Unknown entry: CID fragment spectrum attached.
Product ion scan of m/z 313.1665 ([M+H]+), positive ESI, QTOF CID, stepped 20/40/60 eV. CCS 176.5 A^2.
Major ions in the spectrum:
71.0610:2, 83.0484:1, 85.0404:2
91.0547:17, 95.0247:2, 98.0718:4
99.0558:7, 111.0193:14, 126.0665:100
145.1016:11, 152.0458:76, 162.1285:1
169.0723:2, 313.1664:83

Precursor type [M+H]+; M(neutral) = 313.1665 - 1.0073 = 312.1592 Da.
Considering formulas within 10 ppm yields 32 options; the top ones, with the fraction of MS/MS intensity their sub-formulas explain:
C14H21FN4O3 -1.7 ppm, 98%
C17H20N4O2 +1.9 ppm, 98%
C10H17FN10O +6.9 ppm, 58%
C14H24N4O2S -8.9 ppm, 98%
Candidate C17H20N4O2 preferred (+1.9 ppm, RDBE 10); candidates such as C14H21FN4O3 achieve the same coverage only with more heteroatom kinds.
Which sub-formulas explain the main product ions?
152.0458 C6H6N3O2+, loss of C11H15N
145.1016 C11H13+, loss of C6H8N4O2
126.0665 C5H8N3O+, loss of C12H13NO
98.0718 C4H8N3+, loss of C13H13NO2
91.0547 C7H7+, loss of C10H14N4O2; benzyl/tropylium
Bond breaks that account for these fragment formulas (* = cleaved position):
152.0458 *C(=O)Nc1cncnc1OC
145.1016 *C(Cc1ccccc1)C1CC1
126.0665 *Nc1cncnc1OC
91.0547 *Cc1ccccc1
Identification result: 1-(1-cyclopropyl-2-phenylethyl)-3-(4-methoxypyrimidin-5-yl)urea (C17H20N4O2) with SMILES COc1ncncc1NC(=O)NC(Cc1ccccc1)C1CC1.
